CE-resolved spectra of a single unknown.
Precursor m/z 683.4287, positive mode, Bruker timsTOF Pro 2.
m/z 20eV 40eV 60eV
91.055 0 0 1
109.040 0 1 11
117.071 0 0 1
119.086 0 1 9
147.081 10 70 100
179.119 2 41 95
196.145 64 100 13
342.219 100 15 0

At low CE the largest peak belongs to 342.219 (C20H28N3O2+); by high CE, 147.081 (C10H11O+) is largest.
adduct	[2M+H]+
fragments	342.219 C20H28N3O2+, 196.145 C10H18N3O+, 179.119 C10H15N2O+, 147.081 C10H11O+, 109.040 C5H5N2O+
formula	C20H27N3O2
smiles	CCC(CC)n1nc(C(=O)NC2CCOc3c(C)cccc32)cc1C
name	5-methyl-N-[(4R)-8-methyl-3,4-dihydro-2H-1-benzopyran-4-yl]-1-(pentan-3-yl)-1H-pyrazole-3-carboxamide
